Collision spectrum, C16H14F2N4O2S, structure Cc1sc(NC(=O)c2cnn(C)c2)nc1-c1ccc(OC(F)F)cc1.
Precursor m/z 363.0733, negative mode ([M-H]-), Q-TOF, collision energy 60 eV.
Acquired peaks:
MAJOR [over 30%]: 149.047
MODERATE [5 to 30%]: 65.999 / 81.046 / 106.042 / 118.029
